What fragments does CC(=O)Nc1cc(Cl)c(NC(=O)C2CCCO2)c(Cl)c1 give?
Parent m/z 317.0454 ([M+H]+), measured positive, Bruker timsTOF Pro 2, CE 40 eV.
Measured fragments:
{"ions": [[142.0299, 100], [184.0401, 92], [219.0094, 55], [141.0222, 30], [71.0498, 25], [174.9831, 13], [176.9984, 12], [154.0416, 2]]}
Ion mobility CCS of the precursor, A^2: 168.1
